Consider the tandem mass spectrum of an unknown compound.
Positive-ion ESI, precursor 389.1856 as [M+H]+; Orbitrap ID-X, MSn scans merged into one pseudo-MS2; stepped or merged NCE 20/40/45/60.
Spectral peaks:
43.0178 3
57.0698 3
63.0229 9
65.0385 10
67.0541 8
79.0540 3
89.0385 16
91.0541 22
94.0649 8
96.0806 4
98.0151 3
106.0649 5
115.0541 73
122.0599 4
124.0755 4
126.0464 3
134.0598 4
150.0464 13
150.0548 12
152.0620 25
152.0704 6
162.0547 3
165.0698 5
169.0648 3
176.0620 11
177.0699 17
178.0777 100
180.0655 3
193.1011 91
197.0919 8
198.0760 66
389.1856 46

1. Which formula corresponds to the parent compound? C24H24N2O3
2. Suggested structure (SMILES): C1CC(c2nc(C(=O)N3Cc4ccccc4C(c4ccccc4)C3)co2)CCO1
